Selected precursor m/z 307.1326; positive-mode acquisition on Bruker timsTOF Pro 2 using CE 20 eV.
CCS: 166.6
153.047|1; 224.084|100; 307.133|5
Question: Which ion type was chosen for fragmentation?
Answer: [M+H]+
Question: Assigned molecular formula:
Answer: C15H19ClN4O
Question: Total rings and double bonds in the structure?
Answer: 8
Question: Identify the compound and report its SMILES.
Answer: Cc1nncn1CCNC(=O)C(C)(C)c1cccc(Cl)c1
